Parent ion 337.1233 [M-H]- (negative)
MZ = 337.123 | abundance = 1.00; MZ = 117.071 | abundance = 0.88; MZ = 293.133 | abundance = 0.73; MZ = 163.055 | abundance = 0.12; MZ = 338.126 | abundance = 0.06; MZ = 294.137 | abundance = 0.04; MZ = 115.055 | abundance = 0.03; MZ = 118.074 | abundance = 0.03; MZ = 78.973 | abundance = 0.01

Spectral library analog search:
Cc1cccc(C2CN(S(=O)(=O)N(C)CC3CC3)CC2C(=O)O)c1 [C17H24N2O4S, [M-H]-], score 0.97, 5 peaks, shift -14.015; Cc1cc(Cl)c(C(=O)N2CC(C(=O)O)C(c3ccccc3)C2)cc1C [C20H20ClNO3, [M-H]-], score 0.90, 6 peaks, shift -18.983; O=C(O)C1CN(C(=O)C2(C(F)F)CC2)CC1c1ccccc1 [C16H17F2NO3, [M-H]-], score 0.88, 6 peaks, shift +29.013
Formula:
C16H22N2O4S
Parent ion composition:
C16H21N2O4S-
Note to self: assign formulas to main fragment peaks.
293.133 C15H21N2O2S-, 117.071 C9H9-
Annotated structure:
CC1CCN(S(=O)(=O)N2CC(C(=O)O)C(c3ccccc3)C2)C1
Instrument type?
Bruker timsTOF Pro 2
Energy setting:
20/40/60 eV combined
Collision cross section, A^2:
177.1
